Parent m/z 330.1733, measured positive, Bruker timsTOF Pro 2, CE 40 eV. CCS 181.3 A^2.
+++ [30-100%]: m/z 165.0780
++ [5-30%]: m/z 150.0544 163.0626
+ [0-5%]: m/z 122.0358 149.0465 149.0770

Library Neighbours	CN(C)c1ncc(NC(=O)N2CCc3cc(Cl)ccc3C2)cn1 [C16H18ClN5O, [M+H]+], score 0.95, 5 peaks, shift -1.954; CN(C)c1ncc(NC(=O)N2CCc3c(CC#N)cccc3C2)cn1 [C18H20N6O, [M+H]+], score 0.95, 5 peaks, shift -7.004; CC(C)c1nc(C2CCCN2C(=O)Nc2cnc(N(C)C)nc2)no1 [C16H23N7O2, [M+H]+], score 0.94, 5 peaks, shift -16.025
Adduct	[M+H]+
Candidate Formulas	C17H20FN5O (+2.5 ppm), C17H23N5S (-4.2 ppm), C12H20F5N5 (+6.5 ppm), C12H27NO9 (-7.8 ppm); 34 CHNOPSFCl formulas within 10 ppm
Formula	C17H20FN5O
Fragments	165.0780 C7H9N4O+; 163.0626 C7H7N4O+; 150.0544 C6H6N4O+; 149.0770 C10H10F+; 122.0358 C5H4N3O+
Rdbe	10
Smiles	CN(C)c1ncc(NC(=O)N2CCCC2c2cccc(F)c2)cn1
Name	N-[2-(dimethylamino)pyrimidin-5-yl]-2-(3-fluorophenyl)pyrrolidine-1-carboxamide
